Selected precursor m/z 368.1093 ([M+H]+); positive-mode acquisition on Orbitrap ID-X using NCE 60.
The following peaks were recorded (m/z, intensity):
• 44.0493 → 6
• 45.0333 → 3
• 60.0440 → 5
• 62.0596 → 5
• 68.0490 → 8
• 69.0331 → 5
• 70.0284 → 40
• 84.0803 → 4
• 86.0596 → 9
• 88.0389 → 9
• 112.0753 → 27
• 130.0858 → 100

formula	C16H21N3O3S2
smiles	O=C(CCCSc1nc2sc3c(c2c(=O)[nH]1)CCCC3)NCCO
